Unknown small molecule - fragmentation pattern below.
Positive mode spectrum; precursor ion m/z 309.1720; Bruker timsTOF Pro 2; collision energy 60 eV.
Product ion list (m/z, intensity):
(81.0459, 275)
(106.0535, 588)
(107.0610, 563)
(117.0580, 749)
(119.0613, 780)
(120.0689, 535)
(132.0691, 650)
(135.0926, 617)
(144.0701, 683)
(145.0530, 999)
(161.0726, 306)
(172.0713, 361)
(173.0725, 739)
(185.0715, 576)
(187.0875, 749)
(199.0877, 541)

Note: [M+H]+ assumed; M = 309.1720 - 1.0073 = 308.1647 Da.
Got 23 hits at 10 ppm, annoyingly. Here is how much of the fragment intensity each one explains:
C18H20N4O +3.3 ppm, 96%
C8H18F2N10O +4.6 ppm, 92%
C11H17FN10 +8.3 ppm, 93%
On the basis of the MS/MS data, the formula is C18H20N4O (+3.3 ppm; 11 rings and double bonds).
Top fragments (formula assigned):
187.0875 C11H11N2O+, loss of C7H10N2
173.0725 C10H9N2O+, loss of C8H12N2
144.0701 C9H8N2+, loss of C9H13N2O
119.0613 C7H7N2+, loss of C11H14N2O
117.0580 C8H7N+, loss of C10H14N3O
Proposed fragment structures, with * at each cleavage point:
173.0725 *N(*)c1ccnc2ccc(OC)cc12
Compound: COc1ccc2nccc(N3CCC(c4ncc[nH]4)CC3)c2c1; Formula: C18H20N4O
